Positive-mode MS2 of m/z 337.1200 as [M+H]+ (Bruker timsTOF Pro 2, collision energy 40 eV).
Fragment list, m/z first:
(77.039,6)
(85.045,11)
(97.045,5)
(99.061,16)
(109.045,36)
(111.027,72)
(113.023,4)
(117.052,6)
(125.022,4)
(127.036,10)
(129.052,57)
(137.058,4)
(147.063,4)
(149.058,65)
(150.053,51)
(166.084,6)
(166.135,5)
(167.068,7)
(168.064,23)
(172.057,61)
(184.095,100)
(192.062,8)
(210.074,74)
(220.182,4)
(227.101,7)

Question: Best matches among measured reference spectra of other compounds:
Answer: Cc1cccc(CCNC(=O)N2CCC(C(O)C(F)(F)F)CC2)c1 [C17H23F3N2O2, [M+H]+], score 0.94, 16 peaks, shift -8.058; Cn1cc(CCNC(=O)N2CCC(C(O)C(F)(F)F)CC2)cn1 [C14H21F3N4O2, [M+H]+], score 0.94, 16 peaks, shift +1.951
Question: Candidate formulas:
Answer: C13H18F2N2O6 (-1.7 ppm), C14H19F3N2O2S (+2.4 ppm), C14H22FO6P (-3.2 ppm), C24H16O2 (-6.9 ppm); 81 CHNOPSFCl formulas within 10 ppm
Question: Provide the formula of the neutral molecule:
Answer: C14H19F3N2O2S
Question: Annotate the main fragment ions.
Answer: 210.074 C8H11F3NO2+; 184.095 C7H13F3NO+; 149.058 C7H8F3+
Question: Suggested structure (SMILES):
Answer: c1ccc(CCNC(=O)N2CCC(C(O)C(F)(F)F)CC2)s1
